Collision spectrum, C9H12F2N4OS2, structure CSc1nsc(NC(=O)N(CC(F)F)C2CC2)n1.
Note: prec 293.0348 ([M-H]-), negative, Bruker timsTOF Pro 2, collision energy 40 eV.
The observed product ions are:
Mass, I(rel) (%)
65.015, 8
66.010, 8
80.051, 28
97.982, 19
138.985, 9
145.985, 15
148.051, 44
168.057, 55
169.985, 100
170.981, 14
180.023, 11
212.992, 13
Ion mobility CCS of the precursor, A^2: 162.6
